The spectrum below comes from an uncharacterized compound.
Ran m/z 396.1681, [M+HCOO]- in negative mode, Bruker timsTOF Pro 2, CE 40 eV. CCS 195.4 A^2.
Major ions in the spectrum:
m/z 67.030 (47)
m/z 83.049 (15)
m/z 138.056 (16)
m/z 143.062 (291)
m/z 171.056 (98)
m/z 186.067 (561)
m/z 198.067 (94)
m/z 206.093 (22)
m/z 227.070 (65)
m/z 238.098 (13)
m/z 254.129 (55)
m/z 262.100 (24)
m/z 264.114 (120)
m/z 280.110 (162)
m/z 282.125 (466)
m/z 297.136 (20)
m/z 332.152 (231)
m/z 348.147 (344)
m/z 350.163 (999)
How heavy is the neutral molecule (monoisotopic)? 351.1695
Label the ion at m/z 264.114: C16H14N3O-
Which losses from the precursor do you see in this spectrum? CH2O2 (formic acid from the adduct) to 350.163
Molecular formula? C19H21N5O2
Ring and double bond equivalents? 12
Groups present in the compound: amide; alcohol; benzene ring; pyrazole
Putative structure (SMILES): C1(NC(=O)c2cccc(-c3ccn[nH]3)c2)CC(Cn2cccn2)CC1O
Compound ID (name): rac-N-[(1R,2R)-2-hydroxy-4-[(1H-pyrazol-1-yl)methyl]cyclopentyl]-3-(1H-pyrazol-3-yl)benzamide
